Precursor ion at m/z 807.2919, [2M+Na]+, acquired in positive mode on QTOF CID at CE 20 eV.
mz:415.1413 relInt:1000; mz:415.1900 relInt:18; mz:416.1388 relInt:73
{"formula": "C18H24N4O4S"}
